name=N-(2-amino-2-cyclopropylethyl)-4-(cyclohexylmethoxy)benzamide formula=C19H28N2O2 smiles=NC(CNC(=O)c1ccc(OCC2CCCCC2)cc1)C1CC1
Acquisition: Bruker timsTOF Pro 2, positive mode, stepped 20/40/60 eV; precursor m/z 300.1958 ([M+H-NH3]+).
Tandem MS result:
ABUNDANT [above 30% of base peak]: 121.029 [C7H5O2+], 217.123 [C14H17O2+], 300.196 [C19H26NO2+]
LESS ABUNDANT [5-30%]: 93.034 [C6H5O+]
LOW ABUNDANCE [below 5%]: 65.039 [C5H5+], 204.102 [C12H14NO2+]
Ion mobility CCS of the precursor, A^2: 184.6
